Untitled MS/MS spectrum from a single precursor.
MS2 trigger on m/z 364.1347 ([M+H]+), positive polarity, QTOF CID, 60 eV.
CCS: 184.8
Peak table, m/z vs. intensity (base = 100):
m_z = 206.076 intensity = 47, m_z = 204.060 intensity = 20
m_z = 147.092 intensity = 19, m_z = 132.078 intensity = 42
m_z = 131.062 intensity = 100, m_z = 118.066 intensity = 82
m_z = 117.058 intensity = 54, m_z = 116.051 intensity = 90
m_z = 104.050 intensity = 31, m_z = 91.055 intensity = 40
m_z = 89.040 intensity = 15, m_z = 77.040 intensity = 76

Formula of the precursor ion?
C18H18N7S+
Fragment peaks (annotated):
206.076 C10H12N3S+; 204.060 C10H10N3S+; 91.055 C7H7+; 89.040 C7H5+; 77.040 C6H5+
Precursor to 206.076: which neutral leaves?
C8H6N4
Substructure-indicative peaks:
77.040 = phenyl
Provide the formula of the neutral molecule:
C18H17N7S
Annotation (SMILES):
Cc1ccccc1-c1nnc(SCc2nnnn2-c2ccccc2)n1C
